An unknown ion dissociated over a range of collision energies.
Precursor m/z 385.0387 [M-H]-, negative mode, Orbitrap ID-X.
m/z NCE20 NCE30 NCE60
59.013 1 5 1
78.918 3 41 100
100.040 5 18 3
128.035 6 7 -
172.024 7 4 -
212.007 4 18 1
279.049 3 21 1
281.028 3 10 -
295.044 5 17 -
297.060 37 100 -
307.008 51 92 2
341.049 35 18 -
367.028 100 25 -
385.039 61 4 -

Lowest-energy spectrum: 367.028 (C15H16BrN2O4-) on top. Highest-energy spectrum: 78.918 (Br-) on top.
{"fragments": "367.028 C15H16BrN2O4-; 341.049 C14H18BrN2O3-; 307.008 C13H12BrN2O2-; 297.060 C13H18BrN2O-; 295.044 C13H16BrN2O-; 279.049 C13H16BrN2-; 212.007 C9H11BrN-; 100.040 C4H6NO2-", "formula": "C15H19BrN2O5", "smiles": "Cc1cc(C)c(NC(=O)CN(CC(=O)O)CC(=O)O)c(C)c1Br", "name": "Mebrofenin"}
